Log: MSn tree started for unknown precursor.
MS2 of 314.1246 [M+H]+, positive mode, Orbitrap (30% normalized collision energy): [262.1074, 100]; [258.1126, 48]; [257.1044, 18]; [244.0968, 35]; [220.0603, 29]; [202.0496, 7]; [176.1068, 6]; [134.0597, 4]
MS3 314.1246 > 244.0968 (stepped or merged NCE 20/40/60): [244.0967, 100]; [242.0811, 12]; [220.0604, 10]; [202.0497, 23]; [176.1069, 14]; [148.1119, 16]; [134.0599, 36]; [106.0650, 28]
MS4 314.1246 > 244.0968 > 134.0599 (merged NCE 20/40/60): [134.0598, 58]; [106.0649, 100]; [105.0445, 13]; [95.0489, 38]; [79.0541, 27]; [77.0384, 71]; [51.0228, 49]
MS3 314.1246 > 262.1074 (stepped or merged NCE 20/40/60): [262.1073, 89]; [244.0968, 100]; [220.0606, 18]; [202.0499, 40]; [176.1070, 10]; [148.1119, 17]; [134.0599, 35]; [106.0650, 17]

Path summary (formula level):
C15H16N5O3+ -(CH2N4)-> C14H14NO3+
C15H16N5O3+ -(H4O3)-> C15H12N5+
1. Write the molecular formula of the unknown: C15H15N5O3
2. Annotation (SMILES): CC(C)c1ccc2c(c1)c(O)c(C(=O)c1nn[nH]n1)c(=O)n2C
